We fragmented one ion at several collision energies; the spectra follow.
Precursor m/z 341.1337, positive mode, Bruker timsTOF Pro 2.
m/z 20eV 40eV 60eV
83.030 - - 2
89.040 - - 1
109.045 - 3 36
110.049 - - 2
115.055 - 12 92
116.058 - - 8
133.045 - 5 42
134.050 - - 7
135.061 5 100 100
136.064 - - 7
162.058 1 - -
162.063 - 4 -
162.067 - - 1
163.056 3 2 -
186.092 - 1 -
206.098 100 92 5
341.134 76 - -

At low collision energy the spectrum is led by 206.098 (C12H13FNO+); at high energy, 135.061 (C9H8F+) takes over.
adduct: [M+H]+
fragments: 206.098 C12H13FNO+; 135.061 C9H8F+; 133.045 C9H6F+; 115.055 C9H7+; 109.045 C7H6F+
formula: C16H21FN2O3S
name: N-[2-(1,1-dioxo-1lambda6-thiomorpholin-4-yl)ethyl]-1-(2-fluorophenyl)cyclopropane-1-carboxamide
smiles: O=C(NCCN1CCS(=O)(=O)CC1)C1(c2ccccc2F)CC1
